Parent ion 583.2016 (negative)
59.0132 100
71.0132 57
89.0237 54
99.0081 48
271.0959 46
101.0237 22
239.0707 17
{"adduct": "[M-H]-", "formula": "C27H36O14", "fragments": "271.0959 C16H15O4-; 239.0707 C15H11O3-; 101.0237 C4H5O3-; 99.0081 C4H3O3-; 89.0237 C3H5O3-; 71.0132 C3H3O2-; 59.0132 C2H3O2-", "diagnostic_ions": "59.0132 = acetate or sugar cross-ring ion", "class": "Organoheterocyclic compounds > Benzopyrans", "smiles": "COc1c2c(cc3oc(C)cc(=O)c13)OC(C(C)(C)OC1OC(COC3OCC(O)(CO)C3O)C(O)C(O)C1O)C2", "instrument": "Orbitrap ID-X", "collision_energy": "60% (normalized)"}
